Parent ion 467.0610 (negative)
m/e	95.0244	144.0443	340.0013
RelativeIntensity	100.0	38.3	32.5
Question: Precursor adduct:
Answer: [M+Cl]-
Question: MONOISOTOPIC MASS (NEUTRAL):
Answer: 432.0911
Question: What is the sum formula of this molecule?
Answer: C21H21ClN2O4S
Question: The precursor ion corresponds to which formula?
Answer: C21H21Cl2N2O4S-
Question: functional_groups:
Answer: amide, sulfone, benzene ring, indole, morpholine, aryl chloride
Question: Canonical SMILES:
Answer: O=C(CS(=O)(=O)c1cn(Cc2ccc(Cl)cc2)c2ccccc12)N1CCOCC1
Question: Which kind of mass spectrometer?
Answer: Orbitrap ID-X
Question: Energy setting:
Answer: merged NCE 15/20/60
